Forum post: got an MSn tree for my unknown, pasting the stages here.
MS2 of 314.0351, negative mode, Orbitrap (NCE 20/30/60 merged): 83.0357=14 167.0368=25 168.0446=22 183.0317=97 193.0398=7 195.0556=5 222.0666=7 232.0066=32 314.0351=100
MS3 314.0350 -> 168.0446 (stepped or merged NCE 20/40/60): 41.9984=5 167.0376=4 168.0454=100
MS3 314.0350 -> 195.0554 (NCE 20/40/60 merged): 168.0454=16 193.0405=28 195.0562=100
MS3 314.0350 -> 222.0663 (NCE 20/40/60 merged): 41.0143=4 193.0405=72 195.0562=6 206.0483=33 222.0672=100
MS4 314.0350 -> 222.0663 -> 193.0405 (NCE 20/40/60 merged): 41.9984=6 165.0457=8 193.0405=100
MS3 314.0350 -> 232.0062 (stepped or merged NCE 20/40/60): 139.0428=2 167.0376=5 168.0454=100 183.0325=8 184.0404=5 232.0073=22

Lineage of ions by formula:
C13H8N5O3S- -(C2H2N4O2S)-> C11H6NO-
C13H8N5O3S- -(C2H2N4)-> C11H6NO3S-
{"adduct": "[M-H]-", "formula": "C13H9N5O3S", "smiles": "O=C1Nc2ccc(S(=O)(=O)Nc3ncn[nH]3)c3cccc1c23"}
